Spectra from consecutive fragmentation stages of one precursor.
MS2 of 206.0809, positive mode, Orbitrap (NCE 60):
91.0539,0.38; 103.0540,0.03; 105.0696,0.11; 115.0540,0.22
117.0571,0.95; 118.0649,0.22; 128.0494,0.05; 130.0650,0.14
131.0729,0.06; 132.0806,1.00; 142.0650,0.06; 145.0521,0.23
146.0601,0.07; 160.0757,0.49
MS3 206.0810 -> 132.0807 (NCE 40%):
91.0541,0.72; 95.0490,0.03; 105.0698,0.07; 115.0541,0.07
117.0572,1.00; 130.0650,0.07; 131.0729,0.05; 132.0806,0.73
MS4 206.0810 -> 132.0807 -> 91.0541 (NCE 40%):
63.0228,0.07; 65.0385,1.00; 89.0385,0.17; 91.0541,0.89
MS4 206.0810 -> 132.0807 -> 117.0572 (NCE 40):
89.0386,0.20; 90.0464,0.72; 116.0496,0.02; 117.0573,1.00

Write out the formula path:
C11H12NO3+ -(C2H2O3)-> C9H10N+ -(C2H3N)-> C7H7+
C11H12NO3+ -(C2H2O3)-> C9H10N+ -(CH3)-> C8H7N+
Q: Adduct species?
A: [M+H]+
Q: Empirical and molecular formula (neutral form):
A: C11H11NO3
Q: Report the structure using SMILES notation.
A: CN1C(=O)CC(C(=O)O)c2ccccc21
